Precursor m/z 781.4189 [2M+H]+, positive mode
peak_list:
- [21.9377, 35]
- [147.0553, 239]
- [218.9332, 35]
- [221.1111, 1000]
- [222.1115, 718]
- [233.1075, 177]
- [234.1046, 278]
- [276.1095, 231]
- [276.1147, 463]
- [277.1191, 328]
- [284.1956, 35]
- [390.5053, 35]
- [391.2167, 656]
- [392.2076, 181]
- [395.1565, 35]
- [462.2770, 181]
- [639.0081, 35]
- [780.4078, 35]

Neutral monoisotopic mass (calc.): 390.2056
Composition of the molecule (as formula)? C23H26N4O2
Product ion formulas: 276.1147 C17H14N3O+; 233.1075 C16H13N2+
Molecular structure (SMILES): O=C(NCc1cn(-c2ccccc2)nc1-c1ccccc1)NC1CCC(O)CC1
Instrument: Bruker timsTOF Pro 2
CE: 60 eV
Collision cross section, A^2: 273.5
